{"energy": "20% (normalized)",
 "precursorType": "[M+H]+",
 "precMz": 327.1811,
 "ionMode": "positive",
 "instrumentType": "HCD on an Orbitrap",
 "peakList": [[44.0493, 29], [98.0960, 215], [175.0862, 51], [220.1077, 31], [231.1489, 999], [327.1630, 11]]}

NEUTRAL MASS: 326.1743
FORMULA: C18H22N4O2
RDBE: 10
SMILES: Cc1ccc(NC(=O)N2CCCC(COc3ncccn3)C2)cc1
